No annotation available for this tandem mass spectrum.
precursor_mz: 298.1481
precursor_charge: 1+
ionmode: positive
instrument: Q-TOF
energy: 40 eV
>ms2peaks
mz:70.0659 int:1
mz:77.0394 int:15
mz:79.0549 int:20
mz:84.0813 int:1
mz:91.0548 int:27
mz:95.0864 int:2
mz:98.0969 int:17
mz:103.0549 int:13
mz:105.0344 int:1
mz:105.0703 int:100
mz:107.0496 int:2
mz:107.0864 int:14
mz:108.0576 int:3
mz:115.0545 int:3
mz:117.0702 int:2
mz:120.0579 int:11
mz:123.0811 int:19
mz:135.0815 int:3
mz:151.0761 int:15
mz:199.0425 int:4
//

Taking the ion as [M+H]+, the neutral mass is 298.1481 - 1.0073 = 297.1408 Da.
Taking C15H23NO3S from the 20 candidates at 10 ppm (+3.2 ppm error, RDBE 5).
Formulas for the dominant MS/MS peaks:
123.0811 C8H11O+, loss of C7H13NO2S
120.0579 C8H8O+, loss of C7H16NO2S
107.0864 C8H11+, loss of C7H13NO3S
105.0703 C8H9+, loss of C7H15NO3S
103.0549 C8H7+, loss of C7H17NO3S
98.0969 C6H12N+, loss of C9H12O3S
91.0548 C7H7+, loss of C8H17NO3S
79.0549 C6H7+, loss of C9H17NO3S
77.0394 C6H5+, loss of C9H19NO3S; phenyl
Which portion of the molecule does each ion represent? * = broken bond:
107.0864 *c1cc(C)c(C)cc1*
105.0703 *c1cc(C)c(C)cc1*
103.0549 *c1cc(C)c(C)cc1*
98.0969 *N1CCCCCC1
Annotation: COc1cc(C)c(C)cc1S(=O)(=O)N1CCCCCC1, C15H23NO3S
